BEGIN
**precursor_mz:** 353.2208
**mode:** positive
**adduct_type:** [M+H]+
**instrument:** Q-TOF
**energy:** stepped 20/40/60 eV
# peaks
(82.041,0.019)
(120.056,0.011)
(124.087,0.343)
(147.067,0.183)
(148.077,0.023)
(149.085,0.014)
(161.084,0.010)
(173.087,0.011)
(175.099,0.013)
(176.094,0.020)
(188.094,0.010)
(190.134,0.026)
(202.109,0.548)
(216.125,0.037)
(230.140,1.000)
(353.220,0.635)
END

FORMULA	C18H24N8
SMILES	Cc1nc(N2CCCCC2c2nnc3n2CCCC3)c2cnn(C)c2n1
